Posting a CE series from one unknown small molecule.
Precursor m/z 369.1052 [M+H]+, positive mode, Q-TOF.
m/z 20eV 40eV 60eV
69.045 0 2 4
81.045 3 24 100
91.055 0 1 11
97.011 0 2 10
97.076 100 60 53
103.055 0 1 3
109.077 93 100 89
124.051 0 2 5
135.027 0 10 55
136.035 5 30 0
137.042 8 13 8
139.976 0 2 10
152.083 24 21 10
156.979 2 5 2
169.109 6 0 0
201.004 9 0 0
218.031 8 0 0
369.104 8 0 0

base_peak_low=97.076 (C5H9N2+); base_peak_high=81.045 (C4H5N2+)
formula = C15H20N4O3S2
smiles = CCn1cc(CNC(=O)NC2CC(C)S(=O)(=O)c3sccc32)cn1
